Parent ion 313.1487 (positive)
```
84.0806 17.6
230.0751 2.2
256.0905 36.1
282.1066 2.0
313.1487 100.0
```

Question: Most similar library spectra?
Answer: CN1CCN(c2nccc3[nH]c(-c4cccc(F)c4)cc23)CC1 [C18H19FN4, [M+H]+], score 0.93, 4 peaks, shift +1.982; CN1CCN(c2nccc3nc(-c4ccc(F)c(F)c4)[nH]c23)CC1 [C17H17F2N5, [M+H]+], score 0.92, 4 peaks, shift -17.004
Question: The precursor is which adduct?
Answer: [M+H]+
Question: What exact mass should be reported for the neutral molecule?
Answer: 312.1409
Question: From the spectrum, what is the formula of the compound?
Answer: C17H20N4S
Question: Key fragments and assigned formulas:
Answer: 256.0905 C14H14N3S+; 84.0806 C5H10N+
Question: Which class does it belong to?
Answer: Benzodiazepines
Question: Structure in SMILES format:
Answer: Cc1cc2c(s1)Nc1ccccc1N=C2N1CCN(C)CC1
Question: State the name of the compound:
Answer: olanzapine
Question: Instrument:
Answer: Orbitrap ID-X
Question: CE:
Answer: 20% (normalized)
